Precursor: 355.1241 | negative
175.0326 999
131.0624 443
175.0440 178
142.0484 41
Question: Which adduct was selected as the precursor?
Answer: [M-H]-
Question: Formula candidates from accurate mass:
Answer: C10H22ClFN8OS (+1.1 ppm), C18H20N4O2S (+1.9 ppm), C10H21FN6O5S (+10.0 ppm); 85 CHNOPSFCl formulas within 10 ppm
Question: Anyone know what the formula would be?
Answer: C18H20N4O2S
Question: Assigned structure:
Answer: Cc1nc2ccccc2nc1SCCN1C(=O)NC2(CCCC2)C1=O
Question: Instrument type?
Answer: Bruker timsTOF Pro 2
Question: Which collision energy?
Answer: 60 eV
Question: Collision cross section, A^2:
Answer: 188.7
